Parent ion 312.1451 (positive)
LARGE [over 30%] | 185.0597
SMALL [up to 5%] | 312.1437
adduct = [M+H]+
formula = C16H17N5O2
fragments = 185.0597 C12H9O2+
smiles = CCCn1nnc(NC(=O)c2cc3ccccc3cc2OC)n1
instrument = Orbitrap ID-X
collision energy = NCE 30
